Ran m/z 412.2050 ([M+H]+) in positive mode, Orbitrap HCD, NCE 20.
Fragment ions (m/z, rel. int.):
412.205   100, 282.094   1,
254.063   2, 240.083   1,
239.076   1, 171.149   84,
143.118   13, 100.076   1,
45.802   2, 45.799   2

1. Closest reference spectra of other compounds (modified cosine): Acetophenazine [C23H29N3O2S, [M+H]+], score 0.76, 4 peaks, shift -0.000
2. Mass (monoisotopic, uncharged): 411.1980
3. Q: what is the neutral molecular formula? C23H29N3O2S
4. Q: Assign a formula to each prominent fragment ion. 171.149 C9H19N2O+, 143.118 C7H15N2O+
5. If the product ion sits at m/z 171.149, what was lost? C14H11NOS
6. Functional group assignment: ketone; alcohol; tertiary amine; aniline nitrogen; benzene ring; piperazine
7. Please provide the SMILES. CC(=O)c1ccc2c(c1)N(CCCN1CCN(CCO)CC1)c1ccccc1S2
8. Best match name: Acetophenazine
